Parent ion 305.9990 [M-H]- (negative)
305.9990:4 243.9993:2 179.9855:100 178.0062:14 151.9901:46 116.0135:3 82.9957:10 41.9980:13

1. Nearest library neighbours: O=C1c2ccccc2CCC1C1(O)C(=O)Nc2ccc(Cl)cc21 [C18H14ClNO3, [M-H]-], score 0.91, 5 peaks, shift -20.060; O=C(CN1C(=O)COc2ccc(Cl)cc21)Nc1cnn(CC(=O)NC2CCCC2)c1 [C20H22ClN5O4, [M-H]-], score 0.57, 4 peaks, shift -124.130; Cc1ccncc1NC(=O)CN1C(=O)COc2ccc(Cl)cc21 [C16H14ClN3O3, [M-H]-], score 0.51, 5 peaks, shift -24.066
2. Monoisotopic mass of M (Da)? 307.0070
3. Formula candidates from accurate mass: C9H11Cl2N5OS (+0.5 ppm), C9H10ClF4NO2S (+1.9 ppm), C14H10ClNO3S (-2.3 ppm), C15H5N3O3S (+3.6 ppm), C7H6F5N3O3S (+4.1 ppm); 35 CHNOPSFCl formulas within 5 ppm
4. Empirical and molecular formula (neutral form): C14H10ClNO3S
5. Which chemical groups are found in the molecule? lactam, ketone, alcohol, benzene ring, thiophene, aryl chloride
6. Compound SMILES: c1ccsc1C(=O)CC1(O)C(=O)Nc2ccc(Cl)cc21
7. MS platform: Orbitrap ID-X
8. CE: NCE 15/20/60 merged
